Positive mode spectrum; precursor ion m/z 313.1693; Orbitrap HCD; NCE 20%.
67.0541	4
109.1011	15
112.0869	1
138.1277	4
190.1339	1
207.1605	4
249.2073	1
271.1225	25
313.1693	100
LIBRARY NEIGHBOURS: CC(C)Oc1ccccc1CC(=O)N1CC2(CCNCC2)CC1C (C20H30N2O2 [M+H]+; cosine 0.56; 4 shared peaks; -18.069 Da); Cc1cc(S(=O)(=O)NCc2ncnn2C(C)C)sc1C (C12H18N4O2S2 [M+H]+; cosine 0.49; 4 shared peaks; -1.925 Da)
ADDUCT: [M+H]+
FORMULA: C14H24N4O2S
PRECURSOR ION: C14H25N4O2S+
SMILES: CC(C)n1ncnc1CNS(=O)(=O)CC12CCC(CC1)C2
